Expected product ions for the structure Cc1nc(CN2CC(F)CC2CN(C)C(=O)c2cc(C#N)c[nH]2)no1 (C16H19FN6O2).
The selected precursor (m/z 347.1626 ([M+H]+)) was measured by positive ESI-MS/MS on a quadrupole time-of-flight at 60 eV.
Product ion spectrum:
>30%: 82.0660 [C5H8N+]; 94.0657; 102.0720 [C5H9FN+]; 114.0720 [C6H9FN+]; 119.0245 [C6H3N2O+]
5-30%: 68.0501 [C4H6N+]; 70.0659 [C4H8N+]; 80.0504; 91.0300; 93.0582; 96.0815 [C6H10N+]; 105.0455; 112.0564 [C6H7FN+]; 116.0876 [C6H11FN+]; 132.0561 [C7H6N3+]; 156.0939 [C7H11FN3+]
